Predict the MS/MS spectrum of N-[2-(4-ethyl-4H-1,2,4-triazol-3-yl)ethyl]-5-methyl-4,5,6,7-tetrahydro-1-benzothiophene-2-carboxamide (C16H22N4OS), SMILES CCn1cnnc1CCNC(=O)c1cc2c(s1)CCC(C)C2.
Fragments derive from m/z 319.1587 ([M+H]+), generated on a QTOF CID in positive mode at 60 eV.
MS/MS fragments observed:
77.0398 3
79.0552 4
91.0551 8
93.0706 3
96.0566 28
97.0114 4
105.0707 3
107.0865 6
109.0114 9
111.0272 2
115.0549 10
117.0706 16
123.0271 6
124.0875 14
135.0267 5
136.0341 6
137.0061 22
151.0217 6
151.0587 8
179.0528 100
